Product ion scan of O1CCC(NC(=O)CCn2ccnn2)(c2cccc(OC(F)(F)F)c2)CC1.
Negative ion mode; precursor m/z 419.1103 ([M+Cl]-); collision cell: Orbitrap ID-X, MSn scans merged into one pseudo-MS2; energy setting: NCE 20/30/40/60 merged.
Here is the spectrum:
68.0251	95	C2H2N3-
84.9903	10	CF3O-
383.1338	100	C17H18F3N4O3-
419.1108	46
